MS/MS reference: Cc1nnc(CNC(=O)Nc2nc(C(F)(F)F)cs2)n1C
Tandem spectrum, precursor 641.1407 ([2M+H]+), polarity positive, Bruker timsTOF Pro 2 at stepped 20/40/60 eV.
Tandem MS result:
110.0711:8[C5H8N3+] 127.0979:3[C5H11N4+] 153.0772:97[C6H9N4O+] 321.0739:100[C10H12F3N6OS+]
Collision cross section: 231.4
